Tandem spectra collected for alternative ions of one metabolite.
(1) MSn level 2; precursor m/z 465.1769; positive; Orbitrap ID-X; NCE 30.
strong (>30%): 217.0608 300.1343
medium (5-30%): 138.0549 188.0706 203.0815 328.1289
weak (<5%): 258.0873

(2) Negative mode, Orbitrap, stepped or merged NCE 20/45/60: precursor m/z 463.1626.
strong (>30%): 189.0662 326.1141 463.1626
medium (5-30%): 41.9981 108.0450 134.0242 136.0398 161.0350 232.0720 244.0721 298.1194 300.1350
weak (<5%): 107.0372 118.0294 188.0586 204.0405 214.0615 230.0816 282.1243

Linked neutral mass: 464.1696 from 465.1769 as [M+H]+; 464.1699 from 463.1626 as [M-H]-
Question: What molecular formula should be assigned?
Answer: C24H24N4O6
Question: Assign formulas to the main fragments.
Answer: from the [M-H]- precursor, 326.1141 C17H16N3O4-, 232.0720 C11H10N3O3-, 189.0662 C10H9N2O2-, 161.0350 C8H5N2O2-, 136.0398 C7H6NO2-
Question: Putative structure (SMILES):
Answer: CCn1c(=O)[nH]c2cc(C(=O)N3CCC(C(=O)Nc4ccc5c(c4)OCO5)CC3)ccc2c1=O
